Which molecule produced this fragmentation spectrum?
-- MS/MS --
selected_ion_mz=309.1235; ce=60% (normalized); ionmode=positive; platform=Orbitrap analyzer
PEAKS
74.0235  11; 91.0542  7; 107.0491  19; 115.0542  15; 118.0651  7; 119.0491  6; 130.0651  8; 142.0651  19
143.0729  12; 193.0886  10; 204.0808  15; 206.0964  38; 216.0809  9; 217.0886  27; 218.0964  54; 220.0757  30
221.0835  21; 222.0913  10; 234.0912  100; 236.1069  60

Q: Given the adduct [M+H]+, what is the neutral mass? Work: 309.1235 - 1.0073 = 308.1162 Da.
Tolerance 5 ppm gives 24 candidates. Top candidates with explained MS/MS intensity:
C9H18FN6O3P +0.1 ppm, 93%
C18H16N2O3 +0.4 ppm, 100%
C8H14F2N8O3 +1.7 ppm, 98%
C12H17N6O2P +3.8 ppm, 100%
Rather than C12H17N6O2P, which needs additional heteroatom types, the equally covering C18H16N2O3 is selected (+0.4 ppm, RDBE 12).
Product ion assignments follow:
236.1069 C16H14NO+, loss of C2H3NO2
234.0912 C16H12NO+, loss of glycine (C2H5NO2)
221.0835 C15H11NO+, loss of C3H6NO2
220.0757 C15H10NO+, loss of C3H7NO2
218.0964 C16H12N+, loss of C2H5NO3
217.0886 C16H11N+, loss of C2H6NO3
206.0964 C15H12N+, loss of C3H5NO3
Explained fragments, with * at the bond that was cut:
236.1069 *Cc1c(C(*)c2ccc(O)cc2)[nH]c2ccccc12
234.0912 *Cc1c(C(*)c2ccc(O)cc2)[nH]c2ccccc12
221.0835 *c1c(C(*)c2ccc(O)cc2)[nH]c2ccccc12
220.0757 *c1c(C(*)c2ccc(O)cc2)[nH]c2ccccc12
Final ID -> O=C(O)C1Cc2c([nH]c3ccccc23)C(c2ccc(O)cc2)N1 | C18H16N2O3
Compound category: Harmala alkaloids
